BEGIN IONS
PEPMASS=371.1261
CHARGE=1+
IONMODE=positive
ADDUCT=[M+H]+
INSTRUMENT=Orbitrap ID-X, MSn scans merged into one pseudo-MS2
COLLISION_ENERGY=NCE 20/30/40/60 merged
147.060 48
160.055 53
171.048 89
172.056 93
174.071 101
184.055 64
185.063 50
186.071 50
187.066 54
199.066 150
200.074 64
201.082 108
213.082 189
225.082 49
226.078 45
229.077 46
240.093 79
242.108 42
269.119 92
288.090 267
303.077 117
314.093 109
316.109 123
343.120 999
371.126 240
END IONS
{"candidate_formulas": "C17H15FN6O3 (-0.4 ppm), C16H25ClF2O3S (+2.0 ppm), C11H16FN10O2P (+2.4 ppm); 60 CHNOPSFCl formulas within 5 ppm", "formula": "C17H15FN6O3", "class": "Phenylpyridines", "smiles": "Cn1nnc(-c2ccc(-c3ccc(N4CC(CO)OC4=O)cc3F)cn2)n1", "name": "Tedizolid"}
